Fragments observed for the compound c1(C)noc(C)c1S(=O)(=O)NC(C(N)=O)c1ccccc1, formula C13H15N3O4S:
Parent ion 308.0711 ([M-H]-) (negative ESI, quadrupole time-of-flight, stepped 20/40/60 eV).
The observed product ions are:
265.066 999 C12H13N2O3S-
160.007 938 C5H6NO3S-
96.045 405 C5H6NO-
308.071 347 C13H14N3O4S-
123.057 52
118.980 50
CCS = 163.7
